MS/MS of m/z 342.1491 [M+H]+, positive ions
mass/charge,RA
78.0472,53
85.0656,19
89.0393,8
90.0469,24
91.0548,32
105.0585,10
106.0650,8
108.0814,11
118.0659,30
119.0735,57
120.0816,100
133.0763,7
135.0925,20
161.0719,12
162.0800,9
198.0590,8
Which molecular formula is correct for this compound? C15H23N3O4S. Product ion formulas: 120.0816 C8H10N+; 119.0735 C8H9N+; 78.0472 C6H6+. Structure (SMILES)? CN(c1cccc(CNC(=O)NC2(C)CCOC2)c1)S(C)(=O)=O. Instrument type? Bruker timsTOF Pro 2. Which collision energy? 60 eV. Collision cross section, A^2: 173.1.
